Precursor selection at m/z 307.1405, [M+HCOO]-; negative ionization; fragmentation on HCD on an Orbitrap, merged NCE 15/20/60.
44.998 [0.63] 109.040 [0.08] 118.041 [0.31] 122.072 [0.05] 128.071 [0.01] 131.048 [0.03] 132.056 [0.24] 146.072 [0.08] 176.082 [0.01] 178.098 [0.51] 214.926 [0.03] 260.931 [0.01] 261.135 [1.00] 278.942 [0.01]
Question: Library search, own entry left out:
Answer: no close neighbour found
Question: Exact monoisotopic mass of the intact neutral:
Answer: 262.1430
Question: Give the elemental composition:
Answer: C13H18N4O2
Question: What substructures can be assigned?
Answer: urea, pyridine, morpholine
Question: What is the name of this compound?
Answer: 3-cyclopropyl-1-[2-(morpholin-4-yl)pyridin-3-yl]urea
Question: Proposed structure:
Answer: C(=O)(Nc1cccnc1N1CCOCC1)NC1CC1
